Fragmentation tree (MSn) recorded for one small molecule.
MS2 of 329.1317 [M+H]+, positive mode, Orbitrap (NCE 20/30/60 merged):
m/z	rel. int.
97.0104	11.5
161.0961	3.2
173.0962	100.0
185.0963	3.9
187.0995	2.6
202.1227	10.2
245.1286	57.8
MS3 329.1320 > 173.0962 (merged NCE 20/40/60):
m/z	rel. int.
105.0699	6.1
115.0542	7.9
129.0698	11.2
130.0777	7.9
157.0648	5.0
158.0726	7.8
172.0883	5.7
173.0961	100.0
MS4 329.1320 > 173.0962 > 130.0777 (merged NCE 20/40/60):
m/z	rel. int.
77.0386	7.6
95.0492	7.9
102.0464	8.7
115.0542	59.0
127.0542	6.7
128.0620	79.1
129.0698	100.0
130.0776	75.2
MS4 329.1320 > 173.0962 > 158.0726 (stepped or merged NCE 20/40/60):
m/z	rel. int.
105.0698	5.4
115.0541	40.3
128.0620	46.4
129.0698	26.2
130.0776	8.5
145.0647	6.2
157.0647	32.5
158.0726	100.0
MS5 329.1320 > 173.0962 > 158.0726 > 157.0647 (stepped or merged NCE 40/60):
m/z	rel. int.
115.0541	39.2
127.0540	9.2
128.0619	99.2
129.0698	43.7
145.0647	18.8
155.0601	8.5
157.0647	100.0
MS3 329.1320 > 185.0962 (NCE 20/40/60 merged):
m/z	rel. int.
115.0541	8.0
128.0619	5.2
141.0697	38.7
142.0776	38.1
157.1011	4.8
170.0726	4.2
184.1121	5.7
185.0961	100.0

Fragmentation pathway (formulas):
C18H21N2O2S+ -(C6H8N2OS)-> C12H13O+ -(C2H3O)-> C10H10+
C18H21N2O2S+ -(C6H8N2OS)-> C12H13O+ -(CH3)-> C11H10O+ -(H)-> C11H9O+
C18H21N2O2S+ -(C5H8N2OS)-> C13H13O+
Formula: C18H20N2O2S
Smiles: Cc1cc2c(cc1C)C1CC(C)(O2)N(Cc2cccs2)C(=O)N1
